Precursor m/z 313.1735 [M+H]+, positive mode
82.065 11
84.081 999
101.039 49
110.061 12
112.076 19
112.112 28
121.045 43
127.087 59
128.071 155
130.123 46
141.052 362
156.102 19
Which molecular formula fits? C16H22F2N2O2. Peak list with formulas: 141.052 C8H7F2+, 128.071 C6H10NO2+, 84.081 C5H10N+. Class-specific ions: 84.081 = tetrahydropyridinium (piperidine type). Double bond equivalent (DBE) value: 6. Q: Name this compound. N-[1-(3,4-difluorophenyl)ethyl]-3-ethoxypiperidine-1-carboxamide. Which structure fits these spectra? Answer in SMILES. C1CCC(OCC)CN1C(=O)NC(C)c1ccc(F)c(F)c1. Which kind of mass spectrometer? Bruker timsTOF Pro 2. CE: 40 eV.
